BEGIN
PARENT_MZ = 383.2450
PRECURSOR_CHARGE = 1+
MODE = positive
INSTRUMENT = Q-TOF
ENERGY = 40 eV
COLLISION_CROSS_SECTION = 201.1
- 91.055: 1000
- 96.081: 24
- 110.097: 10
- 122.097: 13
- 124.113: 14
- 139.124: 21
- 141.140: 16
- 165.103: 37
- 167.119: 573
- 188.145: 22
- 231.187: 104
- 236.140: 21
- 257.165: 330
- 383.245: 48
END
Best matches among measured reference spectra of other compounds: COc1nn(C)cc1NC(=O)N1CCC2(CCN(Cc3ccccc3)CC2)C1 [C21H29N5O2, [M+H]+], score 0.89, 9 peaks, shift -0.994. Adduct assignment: [M+H]+. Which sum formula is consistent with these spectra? C22H30N4O2. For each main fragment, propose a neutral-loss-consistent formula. 257.165 C16H21N2O+, 231.187 C15H23N2+, 167.119 C9H15N2O+, 165.103 C9H13N2O+, 91.055 C7H7+. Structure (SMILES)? CCc1onc(C)c1NC(=O)N1CCC2(CCN(Cc3ccccc3)CC2)C1.
